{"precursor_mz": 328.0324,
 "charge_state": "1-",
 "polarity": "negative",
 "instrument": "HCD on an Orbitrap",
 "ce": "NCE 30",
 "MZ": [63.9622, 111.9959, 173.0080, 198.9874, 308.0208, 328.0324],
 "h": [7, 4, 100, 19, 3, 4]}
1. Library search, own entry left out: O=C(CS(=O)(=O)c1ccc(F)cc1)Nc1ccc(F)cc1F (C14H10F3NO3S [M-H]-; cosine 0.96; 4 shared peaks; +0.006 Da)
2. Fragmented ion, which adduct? [M-H]-
3. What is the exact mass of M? 329.0390
4. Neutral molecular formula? C16H12ClN3OS
5. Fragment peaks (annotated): 111.9959 C5H3ClN-
